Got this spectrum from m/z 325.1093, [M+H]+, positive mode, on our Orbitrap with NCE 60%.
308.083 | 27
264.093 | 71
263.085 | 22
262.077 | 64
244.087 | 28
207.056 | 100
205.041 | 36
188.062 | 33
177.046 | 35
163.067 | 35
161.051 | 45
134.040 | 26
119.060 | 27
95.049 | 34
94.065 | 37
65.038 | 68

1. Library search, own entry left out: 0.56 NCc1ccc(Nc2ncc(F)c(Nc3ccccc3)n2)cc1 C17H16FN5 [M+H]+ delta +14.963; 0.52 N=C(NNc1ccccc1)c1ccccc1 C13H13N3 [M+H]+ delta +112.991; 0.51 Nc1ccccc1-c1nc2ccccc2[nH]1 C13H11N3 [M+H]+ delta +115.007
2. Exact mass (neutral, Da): 324.1023
3. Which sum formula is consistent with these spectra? C17H13FN4O2
4. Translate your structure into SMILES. O=C(O)c1ccccc1Nc1nc(Nc2ccccc2)ncc1F
